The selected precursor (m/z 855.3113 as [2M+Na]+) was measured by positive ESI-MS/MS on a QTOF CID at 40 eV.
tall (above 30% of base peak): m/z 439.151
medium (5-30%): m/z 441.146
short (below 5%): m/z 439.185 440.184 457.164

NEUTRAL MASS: 416.1615
FORMULA: C21H25ClN4O3
